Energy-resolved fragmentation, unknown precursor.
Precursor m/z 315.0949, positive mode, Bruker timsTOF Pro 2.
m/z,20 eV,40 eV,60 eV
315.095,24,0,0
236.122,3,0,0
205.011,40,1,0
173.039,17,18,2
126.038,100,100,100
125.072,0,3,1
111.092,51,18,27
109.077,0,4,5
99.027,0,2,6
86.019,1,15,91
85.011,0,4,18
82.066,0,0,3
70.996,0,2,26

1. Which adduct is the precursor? [M+H]+
2. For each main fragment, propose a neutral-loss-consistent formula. 205.011 C6H9N2O2S2+, 173.039 C6H9N2O2S+, 126.038 C6H8NS+, 111.092 C6H11N2+
3. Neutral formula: C12H18N4O2S2
4. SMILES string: Cc1nc(CNS(=O)(=O)c2c(C)nn(C)c2C)sc1C
